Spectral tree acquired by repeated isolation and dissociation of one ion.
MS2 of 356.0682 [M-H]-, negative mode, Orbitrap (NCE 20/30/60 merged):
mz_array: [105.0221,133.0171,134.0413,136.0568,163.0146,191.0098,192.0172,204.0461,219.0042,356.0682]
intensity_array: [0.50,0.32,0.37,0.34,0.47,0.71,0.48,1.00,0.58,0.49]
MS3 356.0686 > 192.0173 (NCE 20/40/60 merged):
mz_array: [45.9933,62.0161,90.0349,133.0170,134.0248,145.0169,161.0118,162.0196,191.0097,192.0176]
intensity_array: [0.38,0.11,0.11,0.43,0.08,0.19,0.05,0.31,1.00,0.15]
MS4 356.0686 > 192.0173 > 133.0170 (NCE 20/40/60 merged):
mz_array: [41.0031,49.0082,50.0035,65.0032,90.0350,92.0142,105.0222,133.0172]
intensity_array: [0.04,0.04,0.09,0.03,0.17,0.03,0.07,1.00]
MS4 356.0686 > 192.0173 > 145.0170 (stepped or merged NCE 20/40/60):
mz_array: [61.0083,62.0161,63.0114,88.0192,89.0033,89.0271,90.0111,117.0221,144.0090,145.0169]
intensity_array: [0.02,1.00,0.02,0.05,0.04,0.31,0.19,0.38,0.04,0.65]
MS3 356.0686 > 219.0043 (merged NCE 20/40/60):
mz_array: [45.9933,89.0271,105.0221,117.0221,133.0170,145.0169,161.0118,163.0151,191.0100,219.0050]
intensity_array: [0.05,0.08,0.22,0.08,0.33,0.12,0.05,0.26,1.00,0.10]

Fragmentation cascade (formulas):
C17H11FN3O5- -(C9H7FNO)-> C8H4N2O4- -(CHNO2)-> C7H3NO2-
C17H11FN3O5- -(C9H7FNO)-> C8H4N2O4- -(HNO2)-> C8H3NO2-
C17H11FN3O5- -(C8H8FN)-> C9H3N2O5-
Based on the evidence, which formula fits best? C17H12FN3O5
Assigned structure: O=C(Cn1c(=O)oc2cc([N+](=O)[O-])ccc21)N1CCc2ccc(F)cc21
